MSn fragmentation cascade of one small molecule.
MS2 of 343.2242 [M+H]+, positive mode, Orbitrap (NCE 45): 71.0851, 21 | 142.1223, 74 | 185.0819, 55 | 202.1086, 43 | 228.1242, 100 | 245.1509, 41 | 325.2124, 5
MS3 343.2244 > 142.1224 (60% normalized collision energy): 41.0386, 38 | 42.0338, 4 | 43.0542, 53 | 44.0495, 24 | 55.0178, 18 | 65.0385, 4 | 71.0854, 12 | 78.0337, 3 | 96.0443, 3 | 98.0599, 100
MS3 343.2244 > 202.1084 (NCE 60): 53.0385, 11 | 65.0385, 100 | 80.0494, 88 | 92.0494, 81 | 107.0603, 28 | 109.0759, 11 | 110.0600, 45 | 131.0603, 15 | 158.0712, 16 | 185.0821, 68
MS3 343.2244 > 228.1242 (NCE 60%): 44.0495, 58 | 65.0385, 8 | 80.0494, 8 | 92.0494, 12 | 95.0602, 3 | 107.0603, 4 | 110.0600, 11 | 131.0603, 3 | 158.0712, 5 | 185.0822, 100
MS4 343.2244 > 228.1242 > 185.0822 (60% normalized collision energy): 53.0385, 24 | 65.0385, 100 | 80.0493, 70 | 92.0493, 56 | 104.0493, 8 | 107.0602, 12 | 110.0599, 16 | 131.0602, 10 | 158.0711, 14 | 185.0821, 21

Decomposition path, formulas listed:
C18H27N6O+ -(C10H11N5)-> C8H16NO+
C18H27N6O+ -(C8H15NO)-> C10H12N5+
C18H27N6O+ -(C6H13NO)-> C12H14N5+ -(C2H5N)-> C10H9N4+
- Which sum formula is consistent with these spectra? C18H26N6O
- Best-matching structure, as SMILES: CCC(CC)C(=O)NCCNc1ccc(Nc2cccc(C)n2)nn1
